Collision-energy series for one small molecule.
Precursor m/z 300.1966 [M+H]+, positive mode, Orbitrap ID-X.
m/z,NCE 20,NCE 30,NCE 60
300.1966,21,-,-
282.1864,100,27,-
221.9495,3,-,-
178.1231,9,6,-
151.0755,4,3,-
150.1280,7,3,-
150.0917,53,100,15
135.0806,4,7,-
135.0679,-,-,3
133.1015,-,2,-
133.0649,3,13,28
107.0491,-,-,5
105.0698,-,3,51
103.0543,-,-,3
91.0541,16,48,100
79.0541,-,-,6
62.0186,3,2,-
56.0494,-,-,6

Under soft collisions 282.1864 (C19H24NO+) leads; under hard collisions 91.0541 (C7H7+) leads.
Fragments: 282.1864 C19H24NO+, 150.0917 C9H12NO+, 133.0649 C9H9O+, 105.0698 C8H9+, 91.0541 C7H7+
Formula: C19H25NO2
Class: Benzene and substituted derivatives / Phenylpropanes
Smiles: C(C)(NC(C)CCc1ccccc1)C(O)c1ccc(O)cc1
Name: Lopac-N-153
